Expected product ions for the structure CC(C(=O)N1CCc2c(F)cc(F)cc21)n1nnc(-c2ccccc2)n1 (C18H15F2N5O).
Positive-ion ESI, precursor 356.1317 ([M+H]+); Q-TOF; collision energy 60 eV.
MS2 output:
{"data": {"182.078": [100, "C10H10F2N+"], "153.040": [74, "C8H5F2N+"], "166.047": [63, "C9H6F2N+"], "154.047": [56, "C8H6F2N+"], "127.036": [37, "C7H5F2+"], "167.055": [37, "C9H7F2N+"], "142.047": [28, "C7H6F2N+"], "162.072": 19, "180.063": [16, "C10H8F2N+"], "155.054": [15, "C8H7F2N+"], "156.063": [12, "C8H8F2N+"], "164.031": [12, "C9H4F2N+"], "115.055": 10, "101.039": [8, "C8H5+"], "104.050": 7, "161.064": 5, "135.061": 5, "126.028": [5, "C7H4F2+"], "133.045": 5, "144.025": 4}}
CCS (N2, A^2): 187.2
